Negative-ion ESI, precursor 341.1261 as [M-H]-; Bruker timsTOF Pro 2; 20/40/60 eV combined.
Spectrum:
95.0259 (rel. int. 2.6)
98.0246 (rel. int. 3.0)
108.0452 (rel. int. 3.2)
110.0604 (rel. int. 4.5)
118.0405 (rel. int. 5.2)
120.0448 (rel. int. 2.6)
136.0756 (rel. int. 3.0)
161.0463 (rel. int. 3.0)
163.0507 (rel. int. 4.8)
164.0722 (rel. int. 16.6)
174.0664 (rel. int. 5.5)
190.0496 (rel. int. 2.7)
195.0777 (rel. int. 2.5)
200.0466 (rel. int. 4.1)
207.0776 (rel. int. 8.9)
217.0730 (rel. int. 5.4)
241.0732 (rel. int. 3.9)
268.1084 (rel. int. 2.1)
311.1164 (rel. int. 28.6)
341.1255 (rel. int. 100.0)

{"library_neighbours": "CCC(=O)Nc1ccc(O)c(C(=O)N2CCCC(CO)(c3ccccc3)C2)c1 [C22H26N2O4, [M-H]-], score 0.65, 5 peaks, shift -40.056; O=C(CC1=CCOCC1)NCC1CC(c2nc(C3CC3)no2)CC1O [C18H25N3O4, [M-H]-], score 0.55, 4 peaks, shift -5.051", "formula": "C17H18N4O4", "groups": "amide, alcohol, pyridine, furan", "smiles": "C(O)CC(NC(=O)CCc1nc(-c2ccccn2)no1)c1ccco1", "name": "N-[1-(furan-2-yl)-3-hydroxypropyl]-3-[3-(pyridin-2-yl)-1,2,4-oxadiazol-5-yl]propanamide"}
